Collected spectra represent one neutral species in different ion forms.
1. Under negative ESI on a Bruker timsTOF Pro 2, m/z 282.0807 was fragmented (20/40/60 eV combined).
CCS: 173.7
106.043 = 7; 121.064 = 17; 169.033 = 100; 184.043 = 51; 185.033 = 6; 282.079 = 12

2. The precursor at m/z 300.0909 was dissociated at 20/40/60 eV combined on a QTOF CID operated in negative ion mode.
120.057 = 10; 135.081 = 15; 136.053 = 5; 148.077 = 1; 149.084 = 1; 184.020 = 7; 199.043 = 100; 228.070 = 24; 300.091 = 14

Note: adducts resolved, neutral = 301.0985 from 282.0807 as [M-H-H2O]-, 301.0982 from 300.0909 as [M-H]-.
1. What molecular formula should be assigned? C13H19NO5S
2. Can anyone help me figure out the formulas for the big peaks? from the [M-H]- precursor, 228.070 C10H14NO3S-, 199.043 C9H11O3S-, 184.020 C8H8O3S-, 135.081 C9H11O-, 120.057 C8H8O-
3. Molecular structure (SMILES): COc1cc(C)c(S(=O)(=O)N(C)C(C)C(=O)O)cc1C
